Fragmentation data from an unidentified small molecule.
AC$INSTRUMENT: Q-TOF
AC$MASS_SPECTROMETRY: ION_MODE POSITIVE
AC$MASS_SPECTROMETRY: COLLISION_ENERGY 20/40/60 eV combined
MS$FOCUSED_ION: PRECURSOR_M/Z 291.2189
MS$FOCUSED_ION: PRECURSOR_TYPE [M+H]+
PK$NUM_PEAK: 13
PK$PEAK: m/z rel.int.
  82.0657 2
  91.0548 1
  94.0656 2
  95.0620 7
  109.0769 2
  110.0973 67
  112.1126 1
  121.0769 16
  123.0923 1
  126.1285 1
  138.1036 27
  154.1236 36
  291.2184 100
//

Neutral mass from [M+H]+: 291.2189 - 1.0073 = 290.2116 Da.
8 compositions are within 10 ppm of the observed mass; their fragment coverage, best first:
C16H26N4O +3.3 ppm, 96%
C13H27FN4O2 -0.6 ppm, 70%
C14H31N2O2P -2.4 ppm, 65%
C13H30N4OS -8.3 ppm, 65%
Result: C16H26N4O explains the most MS/MS signal at +3.3 ppm, RDBE 6.
Fragment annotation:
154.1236 C9H16NO+, loss of C7H11N3
138.1036 C7H12N3+, loss of C9H15NO
121.0769 C7H9N2+, loss of C9H18N2O
110.0973 C7H12N+, loss of C9H15N3O
95.0620 C5H7N2+, loss of C11H20N2O
Substructures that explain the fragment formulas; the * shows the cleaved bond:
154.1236 *C(=O)CC(C)C1CCCNC1
138.1036 *N1CCCc2n[nH]cc2C1
121.0769 *CCCc1n[nH]cc1C*
110.0973 *C(C)C1CCCNC1
On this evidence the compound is 3-(piperidin-3-yl)-1-{2H,4H,5H,6H,7H,8H-pyrazolo[4,3-c]azepin-5-yl}butan-1-one (C16H26N4O), SMILES CC(CC(=O)N1CCCc2n[nH]cc2C1)C1CCCNC1.
